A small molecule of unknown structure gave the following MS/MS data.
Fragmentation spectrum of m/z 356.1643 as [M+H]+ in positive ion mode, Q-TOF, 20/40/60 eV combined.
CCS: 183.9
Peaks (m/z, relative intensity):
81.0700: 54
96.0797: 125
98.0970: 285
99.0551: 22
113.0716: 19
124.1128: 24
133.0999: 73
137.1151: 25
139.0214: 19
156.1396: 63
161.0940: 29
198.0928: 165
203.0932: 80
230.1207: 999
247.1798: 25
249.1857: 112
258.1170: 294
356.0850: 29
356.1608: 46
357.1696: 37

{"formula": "C16H25N3O4S", "smiles": "COC1CN(C(=O)CSC(C)C(=O)Nc2cc(C)on2)CCC1C"}
